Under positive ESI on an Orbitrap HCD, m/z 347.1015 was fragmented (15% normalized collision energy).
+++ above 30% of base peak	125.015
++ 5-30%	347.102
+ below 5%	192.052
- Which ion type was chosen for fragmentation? [M+H]+
- Write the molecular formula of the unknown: C15H15ClN6O2
- Peak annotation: 125.015 C7H6Cl+
- Interpret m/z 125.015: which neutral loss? C8H10N6O2
- Structure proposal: CN(Cc1ccc(Cl)cc1)C(=O)CCc1nc(-c2ncn[nH]2)no1
